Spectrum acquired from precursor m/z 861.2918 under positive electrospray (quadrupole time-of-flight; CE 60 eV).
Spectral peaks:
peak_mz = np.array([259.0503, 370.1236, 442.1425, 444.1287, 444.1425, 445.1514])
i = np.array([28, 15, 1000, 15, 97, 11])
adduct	[2M+Na]+
formula	C20H25N3O5S
rdbe	10
smiles	CCOC(=O)N1CCCC(C(=O)Nc2nc(-c3ccc(OC)cc3OC)cs2)C1
